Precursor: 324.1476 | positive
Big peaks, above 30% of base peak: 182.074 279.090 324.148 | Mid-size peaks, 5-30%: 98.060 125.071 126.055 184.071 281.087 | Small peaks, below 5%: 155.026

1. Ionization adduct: [M+H]+
2. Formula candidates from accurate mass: C13H25NO6S (+0.2 ppm), C16H22ClN3O2 (+0.8 ppm), C14H21N5O2S (-3.9 ppm), C14H27ClNO3P (-4.3 ppm), C11H22ClF4N3O (+4.9 ppm); 35 CHNOPSFCl formulas within 10 ppm
3. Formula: C16H22ClN3O2
4. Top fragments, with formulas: 279.090 C14H16ClN2O2+; 182.074 C10H13ClN+; 126.055 C6H8NO2+
5. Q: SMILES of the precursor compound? CN(C)CC(NC(=O)CN1CCCC1=O)c1ccc(Cl)cc1
6. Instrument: Bruker timsTOF Pro 2
7. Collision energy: 20 eV
8. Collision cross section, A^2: 177.3
